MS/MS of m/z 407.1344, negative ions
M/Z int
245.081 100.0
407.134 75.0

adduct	[M-H]-
candidate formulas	C20H24O9 (-0.9 ppm), C19H22F2N4O2S (-3.6 ppm), C14H20ClF3N8O (+3.9 ppm), C21H20N4O5 (-4.1 ppm); 87 CHNOPSFCl formulas within 5 ppm
formula	C20H24O9
np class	Polyketides; Naphthalenes
smiles	COc1cc(OC2OC(CO)C(O)C(O)C2O)cc2cc(C)c(C(C)=O)c(O)c12
name	Tinnevellin glucoside
reported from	Senna alexandrina
instrument	Orbitrap ID-X
collision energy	NCE 20%
